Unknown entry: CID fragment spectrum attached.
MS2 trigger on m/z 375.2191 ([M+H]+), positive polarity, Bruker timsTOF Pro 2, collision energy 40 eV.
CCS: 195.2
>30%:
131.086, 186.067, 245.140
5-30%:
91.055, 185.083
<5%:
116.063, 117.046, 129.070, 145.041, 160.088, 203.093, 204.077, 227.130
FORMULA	C23H26N4O
SMILES	CCCN(C(=O)c1nc(C)n(-c2ccccc2)n1)C1CCc2ccccc2C1
